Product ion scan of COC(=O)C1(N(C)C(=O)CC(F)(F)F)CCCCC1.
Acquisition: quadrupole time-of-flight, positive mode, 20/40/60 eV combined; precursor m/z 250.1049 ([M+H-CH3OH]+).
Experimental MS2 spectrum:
mz,intensity
70.065,6
79.055,5
81.070,13
83.011,8
90.999,7
104.031,4
111.006,18
112.113,58
124.037,35
142.048,7
222.111,100
250.105,3
